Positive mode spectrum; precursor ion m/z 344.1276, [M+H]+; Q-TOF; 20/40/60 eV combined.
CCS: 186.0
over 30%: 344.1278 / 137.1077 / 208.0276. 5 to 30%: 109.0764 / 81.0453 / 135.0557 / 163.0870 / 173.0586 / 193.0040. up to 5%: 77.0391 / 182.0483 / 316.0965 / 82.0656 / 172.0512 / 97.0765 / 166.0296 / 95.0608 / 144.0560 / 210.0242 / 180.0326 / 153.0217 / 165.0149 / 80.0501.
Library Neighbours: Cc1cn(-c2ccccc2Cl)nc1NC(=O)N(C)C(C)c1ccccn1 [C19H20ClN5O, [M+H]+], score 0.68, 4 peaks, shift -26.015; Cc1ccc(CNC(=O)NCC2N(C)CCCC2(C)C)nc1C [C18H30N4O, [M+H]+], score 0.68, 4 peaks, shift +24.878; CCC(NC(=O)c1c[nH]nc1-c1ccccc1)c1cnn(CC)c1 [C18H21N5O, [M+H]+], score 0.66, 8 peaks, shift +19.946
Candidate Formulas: C17H18ClN5O (+1.0 ppm), C12H26NO6PS (-4.4 ppm), C19H18FNO4 (-4.8 ppm), C10H14F5N7O (+6.8 ppm); 68 CHNOPSFCl formulas within 10 ppm
Formula: C17H18ClN5O
Fragments: 208.0276 C9H7ClN3O+; 163.0870 C9H11N2O+; 137.1077 C8H13N2+; 135.0557 C7H7N2O+; 109.0764 C6H9N2+
Diagnostic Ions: 77.0391 = phenyl
Rdbe: 11
Groups: amide; benzene ring; imidazole; pyrazole; aryl chloride
Smiles: CCn1nc(C2CC2)cc1C(=O)Nc1nc2cccc(Cl)c2n1C
Name: N-(7-chloro-1-methyl-1H-1,3-benzodiazol-2-yl)-3-cyclopropyl-1-ethyl-1H-pyrazole-5-carboxamide
